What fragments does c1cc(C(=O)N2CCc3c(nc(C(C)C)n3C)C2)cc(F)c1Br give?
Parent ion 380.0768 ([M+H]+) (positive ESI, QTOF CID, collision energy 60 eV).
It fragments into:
strong (>30%): 200.937 172.940 [C6H3BrF+]
medium (5-30%): 151.124 135.092 [C8H11N2+] 136.100 [C8H12N2+]
weak (<5%): 94.022 [C6H3F+] 121.076 [C7H9N2+]
Ion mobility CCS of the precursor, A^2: 187.5
